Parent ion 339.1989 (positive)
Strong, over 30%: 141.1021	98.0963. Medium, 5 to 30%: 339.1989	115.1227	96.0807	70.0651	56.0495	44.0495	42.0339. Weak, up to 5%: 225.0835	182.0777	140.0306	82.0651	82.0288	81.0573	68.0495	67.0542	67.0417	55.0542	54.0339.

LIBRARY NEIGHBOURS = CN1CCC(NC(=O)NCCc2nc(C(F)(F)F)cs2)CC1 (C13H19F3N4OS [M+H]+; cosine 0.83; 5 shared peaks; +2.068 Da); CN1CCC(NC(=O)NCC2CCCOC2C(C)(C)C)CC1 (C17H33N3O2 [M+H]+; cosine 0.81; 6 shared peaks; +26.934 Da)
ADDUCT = [M+H]+
CANDIDATE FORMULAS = C17H24F2N4O (-0.6 ppm), C12H30N6OS2 (-1.9 ppm), C16H31FO4S (-3.2 ppm); 16 CHNOPSFCl formulas within 5 ppm
FORMULA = C17H24F2N4O
FRAGMENTS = 141.1021 C7H13N2O+, 98.0963 C6H12N+, 70.0651 C4H8N+
SMILES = C1(NC(=O)NCC2CCCN2C)CCN(c2ccc(F)cc2F)C1
INSTRUMENT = Orbitrap ID-X, MSn scans merged into one pseudo-MS2
COLLISION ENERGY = NCE 20/30/40/60 merged
